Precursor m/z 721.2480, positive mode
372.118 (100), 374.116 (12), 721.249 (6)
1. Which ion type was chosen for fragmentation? [2M+Na]+
2. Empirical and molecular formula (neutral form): C17H23N3OS2
3. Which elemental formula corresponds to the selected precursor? C34H46N6NaO2S4+
4. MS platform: Bruker timsTOF Pro 2
5. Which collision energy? 20 eV
6. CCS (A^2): 261.4
